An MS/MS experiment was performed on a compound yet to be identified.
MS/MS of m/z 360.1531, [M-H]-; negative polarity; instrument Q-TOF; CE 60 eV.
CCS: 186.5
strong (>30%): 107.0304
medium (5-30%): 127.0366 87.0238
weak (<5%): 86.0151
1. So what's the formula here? C19H21F2N3O2
2. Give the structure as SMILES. Cc1ccc(F)c(C(=O)NC2CCOC2c2ccnn2CC2CC2)c1F
